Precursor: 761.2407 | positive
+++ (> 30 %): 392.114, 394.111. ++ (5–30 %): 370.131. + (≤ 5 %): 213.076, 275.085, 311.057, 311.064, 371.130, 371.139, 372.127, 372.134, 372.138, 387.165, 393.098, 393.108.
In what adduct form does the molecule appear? [2M+Na]+
MolecularFormula: C20H20ClN3O2
Assigned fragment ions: 392.114 C20H20ClN3NaO2+
Inferred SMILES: CC(C)NC(=O)c1ccc(Cl)c(NC(=O)Cc2c[nH]c3ccccc23)c1
MS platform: Bruker timsTOF Pro 2
Collision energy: stepped 20/40/60 eV
Collision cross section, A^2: 275.8
